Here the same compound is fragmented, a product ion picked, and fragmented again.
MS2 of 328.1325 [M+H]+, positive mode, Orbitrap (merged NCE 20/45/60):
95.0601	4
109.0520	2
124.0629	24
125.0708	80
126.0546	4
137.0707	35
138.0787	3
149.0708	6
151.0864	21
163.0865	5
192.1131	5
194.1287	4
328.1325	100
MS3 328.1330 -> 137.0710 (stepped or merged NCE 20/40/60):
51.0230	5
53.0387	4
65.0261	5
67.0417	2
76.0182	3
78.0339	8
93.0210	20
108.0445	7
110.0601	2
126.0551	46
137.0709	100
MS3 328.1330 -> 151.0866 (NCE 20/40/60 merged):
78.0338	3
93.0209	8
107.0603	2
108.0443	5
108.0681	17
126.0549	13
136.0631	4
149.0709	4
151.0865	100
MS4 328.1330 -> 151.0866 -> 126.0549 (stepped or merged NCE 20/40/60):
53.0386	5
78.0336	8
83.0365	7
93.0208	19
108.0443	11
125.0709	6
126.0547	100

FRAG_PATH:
C14H22N3O4S+ -(C7H13NO3S)-> C7H9N2O+
C14H22N3O4S+ -(C6H11NO3S)-> C8H11N2O+
Give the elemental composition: C14H21N3O4S
Compound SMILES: COc1ccnc(N2CCN(S(=O)(=O)C3CCOC3)CC2)c1
